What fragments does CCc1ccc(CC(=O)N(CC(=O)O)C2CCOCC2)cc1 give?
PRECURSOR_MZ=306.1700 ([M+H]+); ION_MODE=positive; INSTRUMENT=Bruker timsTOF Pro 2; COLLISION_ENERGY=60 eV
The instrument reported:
119.086 = 100
91.055 = 97
104.063 = 27
117.070 = 27
103.055 = 18
77.040 = 13
115.055 = 8
79.055 = 6
Collision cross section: 250.9
